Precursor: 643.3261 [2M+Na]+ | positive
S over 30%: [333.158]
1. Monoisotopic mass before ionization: 310.1681
2. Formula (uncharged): C19H22N2O2
3. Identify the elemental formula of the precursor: C38H44N4NaO4+
4. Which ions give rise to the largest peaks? 333.158 C19H22N2NaO2+
5. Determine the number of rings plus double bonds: 10
6. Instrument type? Bruker timsTOF Pro 2
7. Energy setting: stepped 20/40/60 eV
8. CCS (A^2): 252.6
